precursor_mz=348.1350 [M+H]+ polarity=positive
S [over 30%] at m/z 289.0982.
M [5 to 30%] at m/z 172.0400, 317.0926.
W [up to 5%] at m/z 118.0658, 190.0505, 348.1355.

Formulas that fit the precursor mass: C15H20F3N3OS (-0.6 ppm), C20H17N3O3 (+2.1 ppm), C12H18F5N3O3 (+2.6 ppm), C10H24ClFN5O3P (-3.5 ppm), C25H17NO (-9.5 ppm); 76 CHNOPSFCl formulas within 10 ppm. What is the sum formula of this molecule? C20H17N3O3. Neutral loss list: CH5N (methylamine) to 317.0926. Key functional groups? amide, benzene ring. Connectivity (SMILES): CNC(=O)C1Cc2ccccc2N1C(=O)c1coc(-c2ccccc2)n1. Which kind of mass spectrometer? Bruker timsTOF Pro 2. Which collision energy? 20 eV. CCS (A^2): 180.4.
